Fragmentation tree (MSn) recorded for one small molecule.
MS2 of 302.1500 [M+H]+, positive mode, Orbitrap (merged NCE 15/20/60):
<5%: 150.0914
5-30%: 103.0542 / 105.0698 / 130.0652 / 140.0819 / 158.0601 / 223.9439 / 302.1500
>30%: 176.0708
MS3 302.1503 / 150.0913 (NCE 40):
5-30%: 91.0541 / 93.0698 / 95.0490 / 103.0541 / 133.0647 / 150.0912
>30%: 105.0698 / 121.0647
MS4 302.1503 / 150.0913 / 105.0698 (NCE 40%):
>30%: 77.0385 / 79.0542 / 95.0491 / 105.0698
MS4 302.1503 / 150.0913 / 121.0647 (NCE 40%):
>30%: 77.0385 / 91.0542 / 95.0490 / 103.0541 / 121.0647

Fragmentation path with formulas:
C16H20N3O3+, minus C7H8N2O2 gives C9H12NO+, minus CH3NO gives C8H9+
C16H20N3O3+, minus C7H8N2O2 gives C9H12NO+, minus CH3N gives C8H9O+
Chemical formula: C16H19N3O3. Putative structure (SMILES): CCc1onc(C)c1NC(=O)N1CCc2ccc(O)cc2C1.
